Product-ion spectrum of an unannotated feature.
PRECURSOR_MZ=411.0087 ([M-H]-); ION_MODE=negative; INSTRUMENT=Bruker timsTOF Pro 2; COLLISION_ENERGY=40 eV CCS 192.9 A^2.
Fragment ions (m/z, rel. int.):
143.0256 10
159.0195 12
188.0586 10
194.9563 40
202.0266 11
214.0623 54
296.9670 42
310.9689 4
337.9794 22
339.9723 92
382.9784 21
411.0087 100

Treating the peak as [M-H]- leaves a neutral of 411.0087 + 1.0073 = 412.0160 Da.
Elemental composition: C18H13BrN4O3, -2.7 ppm, RDBE 14.
Which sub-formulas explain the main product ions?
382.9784 C16H8BrN4O3-, loss of ethylene (C2H4)
194.9563 C7H4BrN2-, loss of C11H8N2O3
188.0586 C10H8N2O2-, loss of C8H4BrN2O
159.0195 C8H3N2O2-, loss of C10H9BrN2O
143.0256 C8H3N2O-, loss of C10H9BrN2O2
Substructures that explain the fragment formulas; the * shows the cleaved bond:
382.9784 *n1c(=O)[nH]c2cc(-c3nc(-c4ccc(Br)cc4)no3)ccc2c1=O
188.0586 *c1ccc2c(=O)n(CC)c(=O)[nH]c2c1
159.0195 *c1ccc2c(=O)n(*)c(=O)[nH]c2c1
143.0256 *c1ccc(-c2noc(*)n2)cc1
What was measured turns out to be CCn1c(=O)[nH]c2cc(-c3nc(-c4ccc(Br)cc4)no3)ccc2c1=O, i.e. C18H13BrN4O3.
